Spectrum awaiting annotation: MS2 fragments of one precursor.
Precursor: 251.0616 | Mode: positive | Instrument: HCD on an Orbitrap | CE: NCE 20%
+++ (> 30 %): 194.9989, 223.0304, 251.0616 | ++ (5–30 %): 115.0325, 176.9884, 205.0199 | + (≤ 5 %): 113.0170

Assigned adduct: [M+H]+. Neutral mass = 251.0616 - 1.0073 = 250.0543 Da.
Of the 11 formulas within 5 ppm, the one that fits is C8H15N2O3PS (+0.9 ppm, RDBE 3).
What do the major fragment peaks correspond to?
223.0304 C6H12N2O3PS+, loss of ethylene (C2H4)
205.0199 C6H10N2O2PS+, loss of ethanol (C2H6O)
194.9989 C4H8N2O3PS+, loss of C4H8
176.9884 C4H6N2O2PS+, loss of C4H10O
115.0325 C4H7N2S+, loss of C4H9O3P
Record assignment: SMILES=CCOP(=O)(Cc1csc(N)n1)OCC; formula=C8H15N2O3PS
